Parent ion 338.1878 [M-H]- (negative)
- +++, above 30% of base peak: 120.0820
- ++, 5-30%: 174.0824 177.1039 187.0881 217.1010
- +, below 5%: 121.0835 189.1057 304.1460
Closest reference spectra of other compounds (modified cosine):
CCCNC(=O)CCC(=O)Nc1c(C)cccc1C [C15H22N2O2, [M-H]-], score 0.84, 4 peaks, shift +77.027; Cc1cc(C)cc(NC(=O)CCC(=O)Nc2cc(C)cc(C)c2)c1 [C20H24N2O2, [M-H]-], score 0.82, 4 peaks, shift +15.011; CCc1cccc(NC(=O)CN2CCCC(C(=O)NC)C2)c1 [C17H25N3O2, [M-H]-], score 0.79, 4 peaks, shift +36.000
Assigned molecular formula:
C20H25N3O2
Proposed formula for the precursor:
C20H24N3O2-
Interpreted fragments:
187.0881 C11H11N2O-; 177.1039 C10H13N2O-; 174.0824 C10H10N2O-; 120.0820 C8H10N-
What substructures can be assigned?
amide, aniline nitrogen, benzene ring
Structure, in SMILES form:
CCc1ccccc1NC(=O)CNc1cc(C(=O)N(C)C)ccc1C
Instrument:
Bruker timsTOF Pro 2
Which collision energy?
40 eV
Collision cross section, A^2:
191.9
